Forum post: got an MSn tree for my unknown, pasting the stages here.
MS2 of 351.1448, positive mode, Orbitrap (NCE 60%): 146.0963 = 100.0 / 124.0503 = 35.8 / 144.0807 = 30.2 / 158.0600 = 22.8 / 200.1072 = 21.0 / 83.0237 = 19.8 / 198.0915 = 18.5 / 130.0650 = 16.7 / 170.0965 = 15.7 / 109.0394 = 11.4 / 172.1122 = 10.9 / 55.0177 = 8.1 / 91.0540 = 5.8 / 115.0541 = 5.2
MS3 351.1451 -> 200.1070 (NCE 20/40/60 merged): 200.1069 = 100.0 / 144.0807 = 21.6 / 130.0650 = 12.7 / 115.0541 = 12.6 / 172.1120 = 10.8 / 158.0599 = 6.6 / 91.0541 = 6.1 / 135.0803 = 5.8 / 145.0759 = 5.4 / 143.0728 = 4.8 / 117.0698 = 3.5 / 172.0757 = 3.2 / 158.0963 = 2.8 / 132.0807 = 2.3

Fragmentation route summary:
C19H19N4O3+ -(C6H5N3O2)-> C13H14NO+
Which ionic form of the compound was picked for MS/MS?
[M+H]+
Predicted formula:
C19H18N4O3
SMILES:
Cc1nc(-c2noc(C3CC(=O)N(c4ccc5c(c4)CCC5)C3)n2)co1
